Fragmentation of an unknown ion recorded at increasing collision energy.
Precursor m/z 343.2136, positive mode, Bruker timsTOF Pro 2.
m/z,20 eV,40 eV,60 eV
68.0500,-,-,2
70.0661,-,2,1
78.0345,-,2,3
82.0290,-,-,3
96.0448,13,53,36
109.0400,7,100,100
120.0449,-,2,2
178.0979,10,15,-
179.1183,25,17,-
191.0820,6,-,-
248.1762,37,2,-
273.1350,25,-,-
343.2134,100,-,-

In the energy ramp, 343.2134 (C19H27N4O2+) starts as the base peak and 109.0400 (C5H5N2O+) ends as it.
Adduct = [M+H]+
Fragments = 273.1350 C14H17N4O2+; 248.1762 C14H22N3O+; 179.1183 C10H15N2O+; 178.0979 C9H12N3O+; 109.0400 C5H5N2O+; 96.0448 C5H6NO+
Formula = C19H26N4O2
Smiles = CCC(CC)n1ncc(C(=O)N2CCC(Oc3cccnc3)C2)c1C
